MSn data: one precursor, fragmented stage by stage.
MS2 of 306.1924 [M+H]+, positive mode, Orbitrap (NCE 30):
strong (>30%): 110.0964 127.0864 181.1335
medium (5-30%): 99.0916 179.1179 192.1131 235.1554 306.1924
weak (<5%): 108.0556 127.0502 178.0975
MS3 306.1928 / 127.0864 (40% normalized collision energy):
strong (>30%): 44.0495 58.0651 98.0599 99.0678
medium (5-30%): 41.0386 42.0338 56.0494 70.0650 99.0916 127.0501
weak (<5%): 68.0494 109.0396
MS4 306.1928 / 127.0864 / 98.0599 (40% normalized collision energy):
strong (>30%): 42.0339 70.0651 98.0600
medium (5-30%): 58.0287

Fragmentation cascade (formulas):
C15H24N5O2+, minus C9H13N3O gives C6H11N2O+, minus CH3N gives C5H8NO+
{"formula": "C15H23N5O2", "smiles": "CN1CCC(N2CCC(NC(=O)c3cn(C)cn3)CC2)C1=O"}
